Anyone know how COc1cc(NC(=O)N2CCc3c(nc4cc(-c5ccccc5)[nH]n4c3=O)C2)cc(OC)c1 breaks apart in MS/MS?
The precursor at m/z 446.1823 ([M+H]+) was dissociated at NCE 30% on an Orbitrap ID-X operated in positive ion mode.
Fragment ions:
    Mz 180.065 Int 6
    Mz 250.098 Int 3
    Mz 265.108 Int 7
    Mz 267.124 Int 25
    Mz 275.066 Int 35
    Mz 293.103 Int 100
